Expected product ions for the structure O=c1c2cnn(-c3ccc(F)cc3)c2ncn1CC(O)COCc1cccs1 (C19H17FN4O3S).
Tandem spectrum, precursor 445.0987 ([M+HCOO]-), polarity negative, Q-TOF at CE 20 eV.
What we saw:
• 399.092  100%
• 229.053  78%
• 243.069  17%
• 401.107  5%
• 302.084  4%
Collision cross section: 205.4
